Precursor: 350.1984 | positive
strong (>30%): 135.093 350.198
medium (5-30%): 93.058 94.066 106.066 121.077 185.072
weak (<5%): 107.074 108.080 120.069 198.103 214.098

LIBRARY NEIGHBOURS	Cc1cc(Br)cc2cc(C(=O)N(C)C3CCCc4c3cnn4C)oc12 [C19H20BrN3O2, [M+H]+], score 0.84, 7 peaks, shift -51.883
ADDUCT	[M+H]+
FORMULA	C20H23N5O
FRAGMENTS	214.098 C12H12N3O+, 198.103 C12H12N3+, 185.072 C11H9N2O+, 135.093 C8H11N2+, 121.077 C7H9N2+, 106.066 C7H8N+, 94.066 C6H8N+, 93.058 C6H7N+
RDBE	12
GROUPS	amide; benzene ring; pyridine; pyrazole
SMILES	Cc1cc(C(=O)N(C)Cc2ccc(N(C)C)nc2)nn1-c1ccccc1
INSTRUMENT	Bruker timsTOF Pro 2
COLLISION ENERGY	stepped 20/40/60 eV
CCS	184.4
